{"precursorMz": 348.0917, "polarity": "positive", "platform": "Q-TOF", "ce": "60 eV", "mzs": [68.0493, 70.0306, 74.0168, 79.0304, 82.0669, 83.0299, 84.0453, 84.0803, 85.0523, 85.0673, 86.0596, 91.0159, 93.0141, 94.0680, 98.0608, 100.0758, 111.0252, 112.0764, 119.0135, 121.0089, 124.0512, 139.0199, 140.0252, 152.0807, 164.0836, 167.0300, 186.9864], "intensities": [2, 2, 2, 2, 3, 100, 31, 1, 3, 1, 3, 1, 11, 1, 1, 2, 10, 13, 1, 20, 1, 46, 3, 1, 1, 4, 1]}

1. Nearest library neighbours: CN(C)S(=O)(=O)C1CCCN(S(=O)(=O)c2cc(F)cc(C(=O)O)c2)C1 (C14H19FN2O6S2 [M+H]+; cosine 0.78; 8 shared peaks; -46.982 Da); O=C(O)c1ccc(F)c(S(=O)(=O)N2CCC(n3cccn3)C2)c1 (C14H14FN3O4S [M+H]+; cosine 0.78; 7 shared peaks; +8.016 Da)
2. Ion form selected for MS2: [M+H]+
3. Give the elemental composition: C14H18FNO6S
4. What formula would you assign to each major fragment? 139.0199 C7H4FO2+; 121.0089 C7H2FO+; 112.0764 C6H10NO+; 93.0141 C6H2F+; 86.0596 C4H8NO+; 84.0453 C4H6NO+
5. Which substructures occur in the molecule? carboxylic acid, methoxy, sulfonamide, benzene ring, morpholine, aryl fluoride
6. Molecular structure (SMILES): C1CN(S(=O)(=O)c2ccc(C(=O)O)c(F)c2)C(CCOC)CO1
7. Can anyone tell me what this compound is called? 2-fluoro-4-{[3-(2-methoxyethyl)morpholin-4-yl]sulfonyl}benzoic acid
